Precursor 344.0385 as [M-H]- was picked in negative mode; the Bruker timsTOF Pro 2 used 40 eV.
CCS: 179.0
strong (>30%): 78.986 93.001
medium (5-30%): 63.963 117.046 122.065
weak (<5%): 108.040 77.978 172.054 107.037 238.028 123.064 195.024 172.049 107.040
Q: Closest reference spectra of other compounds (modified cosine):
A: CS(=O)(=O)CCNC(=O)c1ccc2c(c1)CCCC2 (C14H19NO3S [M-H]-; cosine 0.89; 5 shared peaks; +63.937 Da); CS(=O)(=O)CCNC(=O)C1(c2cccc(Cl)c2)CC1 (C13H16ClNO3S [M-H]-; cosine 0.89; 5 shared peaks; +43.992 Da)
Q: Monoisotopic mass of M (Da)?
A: 345.0453
Q: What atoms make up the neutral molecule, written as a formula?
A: C12H15N3O5S2
Q: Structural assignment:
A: CS(=O)(=O)CCNC(=O)c1nc(S(C)(=O)=O)n2ccccc12
Q: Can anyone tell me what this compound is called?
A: 3-methanesulfonyl-N-(2-methanesulfonylethyl)imidazo[1,5-a]pyridine-1-carboxamide
